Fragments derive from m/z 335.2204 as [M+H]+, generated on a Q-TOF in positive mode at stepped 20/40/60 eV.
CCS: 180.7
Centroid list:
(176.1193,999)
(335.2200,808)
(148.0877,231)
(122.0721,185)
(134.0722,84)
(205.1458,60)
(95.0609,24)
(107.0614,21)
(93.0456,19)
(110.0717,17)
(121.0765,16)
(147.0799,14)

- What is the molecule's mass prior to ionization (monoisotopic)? 334.2117
- Report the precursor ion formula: C16H27N6O2+
- Peak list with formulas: 176.1193 C10H14N3+; 148.0877 C8H10N3+; 122.0721 C6H8N3+
- Any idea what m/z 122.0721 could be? C6H8N3+
- What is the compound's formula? C16H26N6O2
- Which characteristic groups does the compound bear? amide; secondary amine; aniline nitrogen; piperidine
- Which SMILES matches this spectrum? CC(=O)NCCNC(=O)CNC1CCCN(c2ccc(C)nn2)C1
- Proposed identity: N-(2-acetamidoethyl)-2-{[1-(6-methylpyridazin-3-yl)piperidin-3-yl]amino}acetamide
